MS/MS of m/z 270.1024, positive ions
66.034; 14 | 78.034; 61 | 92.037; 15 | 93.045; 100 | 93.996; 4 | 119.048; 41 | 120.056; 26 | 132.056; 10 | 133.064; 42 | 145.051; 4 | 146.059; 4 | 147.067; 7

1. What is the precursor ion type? [M+H]+
2. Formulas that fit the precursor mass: C10H15N5O2S (+1.8 ppm), C15H12FN3O (-4.9 ppm), C9H20ClN3O2S (-5.0 ppm), C7H14ClF2N7 (-6.0 ppm); 19 CHNOPSFCl formulas within 10 ppm
3. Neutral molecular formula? C10H15N5O2S
4. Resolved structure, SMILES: CCN(C)S(=O)(=O)NCc1nnc2ccccn12
5. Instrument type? Bruker timsTOF Pro 2
6. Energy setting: 60 eV
7. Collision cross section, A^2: 155.2
